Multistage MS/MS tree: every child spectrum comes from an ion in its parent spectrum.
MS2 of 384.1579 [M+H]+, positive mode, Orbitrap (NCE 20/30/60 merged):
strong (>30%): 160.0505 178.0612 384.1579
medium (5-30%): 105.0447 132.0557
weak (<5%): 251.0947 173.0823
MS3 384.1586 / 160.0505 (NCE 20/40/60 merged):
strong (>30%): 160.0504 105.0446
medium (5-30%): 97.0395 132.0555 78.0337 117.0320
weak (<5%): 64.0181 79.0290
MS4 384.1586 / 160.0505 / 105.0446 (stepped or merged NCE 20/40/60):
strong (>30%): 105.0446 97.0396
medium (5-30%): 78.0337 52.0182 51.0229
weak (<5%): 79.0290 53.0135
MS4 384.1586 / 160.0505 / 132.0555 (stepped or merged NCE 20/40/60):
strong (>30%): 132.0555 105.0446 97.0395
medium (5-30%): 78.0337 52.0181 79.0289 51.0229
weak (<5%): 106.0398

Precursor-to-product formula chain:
C20H23ClN5O+, minus C12H17ClN2 gives C8H6N3O+, minus C2HNO gives C6H5N2+
C20H23ClN5O+, minus C12H17ClN2 gives C8H6N3O+, minus CO gives C7H6N3+
FORMULA	C20H22ClN5O
SMILES	Cc1ccc(Cl)cc1N1CCC(CNC(=O)c2c(C)nn3cccnc23)C1
